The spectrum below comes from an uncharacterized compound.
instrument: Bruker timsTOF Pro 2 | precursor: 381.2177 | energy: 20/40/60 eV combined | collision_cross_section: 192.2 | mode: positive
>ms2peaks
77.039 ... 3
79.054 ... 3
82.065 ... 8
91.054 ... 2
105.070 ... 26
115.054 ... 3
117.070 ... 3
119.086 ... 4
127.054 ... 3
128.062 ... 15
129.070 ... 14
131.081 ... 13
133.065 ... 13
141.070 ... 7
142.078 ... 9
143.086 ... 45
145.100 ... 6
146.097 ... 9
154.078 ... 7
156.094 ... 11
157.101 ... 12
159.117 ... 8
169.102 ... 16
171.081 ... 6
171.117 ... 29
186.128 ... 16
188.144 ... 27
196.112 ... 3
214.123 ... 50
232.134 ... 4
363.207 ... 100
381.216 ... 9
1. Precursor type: [M+H]+
2. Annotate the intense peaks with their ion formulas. 363.207 C23H27N2O2+; 214.123 C14H16NO+; 143.086 C11H11+
3. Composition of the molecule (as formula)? C23H28N2O3
4. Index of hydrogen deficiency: 11
5. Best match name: N-[(2,3-dihydro-1-benzofuran-3-yl)methyl]-4-hydroxy-4-[(3-methylphenyl)methyl]piperidine-1-carboxamide
6. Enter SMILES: Cc1cccc(CC2(O)CCN(C(=O)NCC3COc4ccccc43)CC2)c1
